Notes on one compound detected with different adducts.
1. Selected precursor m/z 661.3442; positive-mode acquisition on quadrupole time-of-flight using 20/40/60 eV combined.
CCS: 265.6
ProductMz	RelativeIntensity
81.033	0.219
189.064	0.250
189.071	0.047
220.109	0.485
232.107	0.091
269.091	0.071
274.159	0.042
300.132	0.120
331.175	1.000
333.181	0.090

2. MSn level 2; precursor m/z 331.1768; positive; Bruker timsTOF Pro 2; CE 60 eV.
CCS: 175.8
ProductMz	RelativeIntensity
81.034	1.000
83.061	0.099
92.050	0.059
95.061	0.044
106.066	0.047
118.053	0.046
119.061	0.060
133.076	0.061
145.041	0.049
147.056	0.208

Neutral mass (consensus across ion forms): 330.1685 from 661.3442 as [2M+H]+; 330.1695 from 331.1768 as [M+H]+
Formula	C17H22N4O3
Fragments	from the [2M+H]+ precursor, 331.175 C17H23N4O3+, 232.107 C12H14N3O2+, 220.109 C11H14N3O2+, 81.033 C5H5O+
Smiles	N1(C)C(=O)CCC(C(=O)N(C)Cc2ccco2)C1c1ccnn1C
